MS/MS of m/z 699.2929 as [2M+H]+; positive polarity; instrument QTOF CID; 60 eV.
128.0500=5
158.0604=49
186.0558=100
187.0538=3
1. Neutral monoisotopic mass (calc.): 349.1426
2. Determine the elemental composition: C20H19N3O3
3. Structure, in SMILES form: CCNC(=O)c1cccc(NC(=O)Cn2c(=O)ccc3ccccc32)c1
